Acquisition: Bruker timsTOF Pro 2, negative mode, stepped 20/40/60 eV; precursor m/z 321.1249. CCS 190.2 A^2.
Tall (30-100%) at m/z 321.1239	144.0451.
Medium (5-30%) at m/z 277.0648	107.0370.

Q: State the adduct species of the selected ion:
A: [M-H]-
Q: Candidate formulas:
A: C19H18N2O3 (+1.3 ppm), C18H23ClO3 (-4.3 ppm), C19H21ClF2 (+6.8 ppm); 48 CHNOPSFCl formulas within 10 ppm
Q: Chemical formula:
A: C19H18N2O3
Q: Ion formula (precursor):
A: C19H17N2O3-
Q: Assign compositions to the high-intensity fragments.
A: 144.0451 C9H6NO-; 107.0370 C6H5NO-
Q: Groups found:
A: amide, benzene ring, pyridine
Q: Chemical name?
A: 1-oxo-N-(3-propoxyphenyl)-1,2-dihydroisoquinoline-4-carboxamide
Q: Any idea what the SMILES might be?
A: CCCOc1cccc(NC(=O)c2c[nH]c(=O)c3ccccc23)c1
